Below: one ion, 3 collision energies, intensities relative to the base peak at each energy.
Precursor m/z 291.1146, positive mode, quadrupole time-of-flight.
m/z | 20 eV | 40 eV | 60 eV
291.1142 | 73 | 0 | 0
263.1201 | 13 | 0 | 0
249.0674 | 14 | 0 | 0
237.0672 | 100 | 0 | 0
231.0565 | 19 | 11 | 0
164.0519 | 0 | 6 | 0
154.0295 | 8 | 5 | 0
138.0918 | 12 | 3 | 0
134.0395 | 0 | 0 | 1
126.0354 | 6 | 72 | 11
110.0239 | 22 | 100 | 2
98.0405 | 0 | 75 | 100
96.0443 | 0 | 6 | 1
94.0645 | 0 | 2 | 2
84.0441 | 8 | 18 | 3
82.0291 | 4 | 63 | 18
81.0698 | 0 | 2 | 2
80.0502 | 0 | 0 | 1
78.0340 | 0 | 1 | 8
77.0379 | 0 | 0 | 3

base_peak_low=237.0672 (C11H10FN2O3+); base_peak_high=98.0405 (C5H5FN+)
Ion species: [M+H]+
Note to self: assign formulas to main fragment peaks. 263.1201 C14H16FN2O2+, 249.0674 C12H10FN2O3+, 237.0672 C11H10FN2O3+, 231.0565 C12H8FN2O2+, 126.0354 C6H5FNO+, 110.0239 C5H4NO2+, 98.0405 C5H5FN+, 84.0441 C4H6NO+
What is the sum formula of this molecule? C15H15FN2O3
Top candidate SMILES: Cc1cc(C(=O)Nc2ccc(F)cc2OCC2CC2)on1
